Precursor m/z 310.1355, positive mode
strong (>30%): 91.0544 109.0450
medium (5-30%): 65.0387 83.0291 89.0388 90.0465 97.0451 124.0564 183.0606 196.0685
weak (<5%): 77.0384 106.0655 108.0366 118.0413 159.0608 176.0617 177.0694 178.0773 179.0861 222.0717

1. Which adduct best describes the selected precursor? [M+H]+
2. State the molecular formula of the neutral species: C18H16FN3O
3. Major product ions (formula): 109.0450 C7H6F+, 97.0451 C6H6F+, 91.0544 C7H7+
4. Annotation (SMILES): O=C(NCc1ccc(F)cc1)c1ccc(Cn2ccnc2)cc1
5. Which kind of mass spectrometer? Bruker timsTOF Pro 2
6. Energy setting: 60 eV
7. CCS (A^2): 187.7
